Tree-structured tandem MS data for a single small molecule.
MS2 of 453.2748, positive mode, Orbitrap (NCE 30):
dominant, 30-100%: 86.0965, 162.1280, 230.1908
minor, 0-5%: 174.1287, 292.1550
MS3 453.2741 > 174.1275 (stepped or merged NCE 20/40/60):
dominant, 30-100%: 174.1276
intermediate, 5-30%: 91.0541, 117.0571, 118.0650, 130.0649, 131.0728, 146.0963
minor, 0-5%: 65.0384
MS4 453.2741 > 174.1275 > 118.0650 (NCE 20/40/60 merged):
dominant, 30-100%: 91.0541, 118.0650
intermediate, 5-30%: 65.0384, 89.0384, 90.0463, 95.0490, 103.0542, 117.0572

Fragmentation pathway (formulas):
C27H37N2O4+ -(C15H21NO4)-> C12H16N+ -(C4H8)-> C8H8N+
{"adduct": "[M+H]+", "formula": "C27H36N2O4", "class": "Phenylpiperidines", "np_class": "Terpenoids; Diterpenoids; Abietane diterpenoids", "smiles": "c1cccc(C(CC(C)C)NC(=O)Cc2ccc(C(=O)O)c(OCC)c2)c1N1CCCCC1", "name": "Repaglinide", "reported_from": "Salvia regla"}
